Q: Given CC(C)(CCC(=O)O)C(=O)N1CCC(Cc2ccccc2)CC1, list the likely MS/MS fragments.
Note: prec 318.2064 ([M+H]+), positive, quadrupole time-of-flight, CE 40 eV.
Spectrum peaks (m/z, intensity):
**tall, over 30%** 91.0546 [C7H7+] / 117.0704 [C9H9+] / 176.1438 [C12H18N+] / 272.2012 [C18H26NO+]
**medium, 5 to 30%** 131.0861 [C10H11+] / 157.1016 [C12H13+] / 159.1173 [C12H15+] / 174.1283 [C12H16N+] / 202.1231 [C13H16NO+]
**short, up to 5%** 105.0705 [C8H9+] / 129.0702 [C10H9+]
Collision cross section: 183.7
